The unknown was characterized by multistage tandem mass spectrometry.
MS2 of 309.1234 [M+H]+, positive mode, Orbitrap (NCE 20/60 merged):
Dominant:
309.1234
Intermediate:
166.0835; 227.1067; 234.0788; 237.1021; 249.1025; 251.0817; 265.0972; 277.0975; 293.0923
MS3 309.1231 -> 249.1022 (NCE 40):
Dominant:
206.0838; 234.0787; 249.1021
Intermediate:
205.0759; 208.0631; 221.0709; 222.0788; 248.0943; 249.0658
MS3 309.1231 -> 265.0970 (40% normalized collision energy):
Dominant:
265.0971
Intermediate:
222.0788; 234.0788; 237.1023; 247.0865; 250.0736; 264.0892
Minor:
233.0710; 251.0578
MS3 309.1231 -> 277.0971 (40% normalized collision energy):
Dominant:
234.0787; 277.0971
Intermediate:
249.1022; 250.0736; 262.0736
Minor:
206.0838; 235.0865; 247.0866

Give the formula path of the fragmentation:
C18H17N2O3+ -(C2H4O2)-> C16H13N2O+
C18H17N2O3+ -(C2H4O)-> C16H13N2O2+
C18H17N2O3+ -(CH4O)-> C17H13N2O2+
1. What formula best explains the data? C18H16N2O3
2. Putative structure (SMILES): COc1ccc(-c2cncnc2-c2ccc(OC)cc2O)cc1
3. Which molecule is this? 5-methoxy-2-[5-(4-methoxyphenyl)pyrimidin-4-yl]phenol
